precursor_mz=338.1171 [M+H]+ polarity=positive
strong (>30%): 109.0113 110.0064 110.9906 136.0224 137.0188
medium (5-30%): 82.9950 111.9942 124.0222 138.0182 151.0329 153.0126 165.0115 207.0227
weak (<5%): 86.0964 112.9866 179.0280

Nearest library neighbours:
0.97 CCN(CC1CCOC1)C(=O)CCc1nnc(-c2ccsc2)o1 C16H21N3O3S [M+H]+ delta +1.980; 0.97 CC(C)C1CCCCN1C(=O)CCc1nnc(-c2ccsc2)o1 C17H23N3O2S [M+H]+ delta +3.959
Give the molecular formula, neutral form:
C15H19N3O4S
What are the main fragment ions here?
153.0126 C6H5N2OS+; 137.0188 C6H5N2S+; 82.9950 C4H3S+
Groups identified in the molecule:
carboxylic acid; amide; thiophene
Enter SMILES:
C(C)(C)(C)C(NC(=O)CCc1nnc(-c2ccsc2)o1)C(=O)O
Library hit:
3,3-dimethyl-2-{3-[5-(thiophen-3-yl)-1,3,4-oxadiazol-2-yl]propanamido}butanoic acid
MS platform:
Bruker timsTOF Pro 2
CE:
60 eV
CCS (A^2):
184.0
